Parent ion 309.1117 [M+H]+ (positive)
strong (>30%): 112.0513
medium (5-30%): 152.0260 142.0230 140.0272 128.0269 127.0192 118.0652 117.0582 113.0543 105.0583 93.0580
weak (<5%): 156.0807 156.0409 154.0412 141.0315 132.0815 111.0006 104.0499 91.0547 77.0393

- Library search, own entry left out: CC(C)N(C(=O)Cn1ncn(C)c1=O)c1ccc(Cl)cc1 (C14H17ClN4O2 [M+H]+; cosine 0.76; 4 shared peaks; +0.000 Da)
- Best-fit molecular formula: C14H17ClN4O2
- Key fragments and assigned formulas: 152.0260 C8H7ClN+, 140.0272 C7H7ClN+, 118.0652 C8H8N+, 112.0513 C4H6N3O+, 105.0583 C7H7N+
- What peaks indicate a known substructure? 77.0393 = phenyl
- Which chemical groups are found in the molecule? amide, benzene ring, aryl chloride
- What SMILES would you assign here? c1(Cl)ccc(N(CCC)C(=O)Cn2ncn(C)c2=O)cc1
- Which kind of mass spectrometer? Bruker timsTOF Pro 2
- Which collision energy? 60 eV
- CCS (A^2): 170.4
